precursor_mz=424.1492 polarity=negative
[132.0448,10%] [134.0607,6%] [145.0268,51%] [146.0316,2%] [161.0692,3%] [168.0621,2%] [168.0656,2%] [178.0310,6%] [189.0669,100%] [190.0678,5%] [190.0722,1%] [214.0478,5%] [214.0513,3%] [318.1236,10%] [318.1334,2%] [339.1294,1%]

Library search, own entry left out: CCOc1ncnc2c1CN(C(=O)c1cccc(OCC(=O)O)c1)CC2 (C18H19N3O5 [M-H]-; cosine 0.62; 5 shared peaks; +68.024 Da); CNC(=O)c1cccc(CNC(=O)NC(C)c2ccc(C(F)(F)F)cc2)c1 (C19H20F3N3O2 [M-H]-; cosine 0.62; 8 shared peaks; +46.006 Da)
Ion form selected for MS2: [M+HCOO]-
Monoisotopic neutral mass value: 379.1508
Provide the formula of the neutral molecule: C19H20F3N3O2
Major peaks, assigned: 318.1236 C17H15F3N3-, 189.0669 C10H9N2O2-, 145.0268 C7H4F3-
From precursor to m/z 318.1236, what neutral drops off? C3H6O4
Structure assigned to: N-methyl-4-[({[(1R)-1-[4-(trifluoromethyl)phenyl]ethyl]carbamoyl}amino)methyl]benzamide
Structure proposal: O=C(NC)c1ccc(CNC(=O)NC(C)c2ccc(C(F)(F)F)cc2)cc1
Instrument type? Bruker timsTOF Pro 2
CE: 40 eV
CCS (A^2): 198.4
